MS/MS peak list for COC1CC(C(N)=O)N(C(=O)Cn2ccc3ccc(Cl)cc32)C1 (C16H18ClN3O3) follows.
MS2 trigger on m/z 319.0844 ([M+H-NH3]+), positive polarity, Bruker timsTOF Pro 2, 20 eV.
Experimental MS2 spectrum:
ions = [
    (148.0161, 61),
    (164.0256, 100, "C9H7ClN+"),
    (263.0964, 14, "C14H16ClN2O+"),
    (291.0918, 17, "C15H16ClN2O2+")
]
CCS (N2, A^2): 169.1
